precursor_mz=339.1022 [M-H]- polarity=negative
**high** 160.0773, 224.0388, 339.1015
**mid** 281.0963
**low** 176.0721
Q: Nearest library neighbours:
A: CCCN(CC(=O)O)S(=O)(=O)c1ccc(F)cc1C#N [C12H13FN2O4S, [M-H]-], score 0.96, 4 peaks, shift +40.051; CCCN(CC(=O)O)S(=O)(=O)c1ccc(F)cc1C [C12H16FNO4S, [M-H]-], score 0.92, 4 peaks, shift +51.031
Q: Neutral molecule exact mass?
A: 340.1093
Q: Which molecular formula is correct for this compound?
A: C15H20N2O5S
Q: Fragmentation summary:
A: 281.0963 C13H17N2O3S-, 224.0388 C10H10NO3S-, 160.0773 C10H10NO-
Q: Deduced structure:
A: CCCN(CC(=O)O)S(=O)(=O)c1ccc2c(c1)CCCC(=O)N2
Q: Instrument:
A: Bruker timsTOF Pro 2
Q: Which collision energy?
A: 20/40/60 eV combined
Q: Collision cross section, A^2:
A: 174.2
